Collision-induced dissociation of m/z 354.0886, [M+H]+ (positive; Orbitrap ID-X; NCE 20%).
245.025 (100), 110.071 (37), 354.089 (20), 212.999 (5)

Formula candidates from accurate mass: C15H17Cl2N5O (+0.9 ppm), C9H18ClF2N3O7 (+3.4 ppm), C16H17FNO5P (-4.3 ppm); 53 CHNOPSFCl formulas within 5 ppm. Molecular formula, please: C15H17Cl2N5O. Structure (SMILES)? COC1CC(c2nnc3n2CCC3)N(c2ncc(Cl)cc2Cl)C1.
